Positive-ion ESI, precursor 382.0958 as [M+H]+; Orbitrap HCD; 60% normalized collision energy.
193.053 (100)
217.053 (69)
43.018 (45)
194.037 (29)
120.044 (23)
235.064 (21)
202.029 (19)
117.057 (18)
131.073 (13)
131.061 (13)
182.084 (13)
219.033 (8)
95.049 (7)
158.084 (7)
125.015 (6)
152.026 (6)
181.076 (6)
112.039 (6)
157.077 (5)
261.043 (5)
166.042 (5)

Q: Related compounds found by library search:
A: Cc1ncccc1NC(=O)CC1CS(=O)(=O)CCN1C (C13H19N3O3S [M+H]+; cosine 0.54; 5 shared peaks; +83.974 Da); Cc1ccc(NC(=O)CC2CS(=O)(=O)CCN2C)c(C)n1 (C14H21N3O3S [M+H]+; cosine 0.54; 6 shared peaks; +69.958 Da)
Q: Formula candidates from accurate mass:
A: C15H19ClF3N3OS (-1.1 ppm), C20H16ClN3O3 (+1.3 ppm), C17H17ClFN3O4 (-1.7 ppm), C9H19Cl2F2N7O3 (-2.4 ppm), C10H14ClF6N7 (-4.8 ppm); 73 CHNOPSFCl formulas within 5 ppm
Q: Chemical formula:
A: C20H16ClN3O3
Q: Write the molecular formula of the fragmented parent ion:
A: C20H17ClN3O3+
Q: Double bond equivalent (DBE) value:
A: 14
Q: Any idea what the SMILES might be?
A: CC(=O)C1=NN(c2cccc(Cl)c2C)C2C(=O)N(c3ccccc3)C(=O)C12
Q: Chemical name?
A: 3-acetyl-1-(3-chloro-2-methylphenyl)-5-phenyl-3a,6a-dihydropyrrolo[3,4-c]pyrazole-4,6(1H,5H)-dione
